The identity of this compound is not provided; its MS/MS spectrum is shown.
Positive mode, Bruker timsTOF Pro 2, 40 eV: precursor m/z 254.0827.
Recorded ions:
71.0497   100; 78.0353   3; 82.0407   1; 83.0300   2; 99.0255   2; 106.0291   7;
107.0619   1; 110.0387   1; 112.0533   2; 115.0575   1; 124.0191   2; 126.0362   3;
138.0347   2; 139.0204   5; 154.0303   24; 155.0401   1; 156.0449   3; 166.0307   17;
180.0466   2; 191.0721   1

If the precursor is [M+H]+, then M = 254.0827 - 1.0073 = 253.0754 Da.
For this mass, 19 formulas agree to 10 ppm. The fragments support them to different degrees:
C12H12FNO4 +1.5 ppm, 96%
C6H16N5O2PS -3.2 ppm, 95%
C8H11N7OS +3.3 ppm, 96%
Coverage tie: C12H12FNO4 and C8H11N7OS. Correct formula C12H12FNO4, mass error +1.5 ppm, RDBE 7.
Interpretation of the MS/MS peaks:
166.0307 C8H5FNO2+, loss of C4H8O2
156.0449 C10H6NO+, loss of C2H7FO3
154.0303 C7H5FNO2+, loss of C5H8O2
139.0204 C7H4FO2+, loss of C5H9NO2
126.0362 C6H5FNO+, loss of C6H8O3
106.0291 C6H4NO+, loss of C6H9FO3
71.0497 C4H7O+, loss of C8H6FNO3
Verdict: 4-fluoro-3-[(2S)-oxolane-2-amido]benzoic acid, formula C12H12FNO4, SMILES O=C(O)c1ccc(F)c(NC(=O)C2CCCO2)c1.
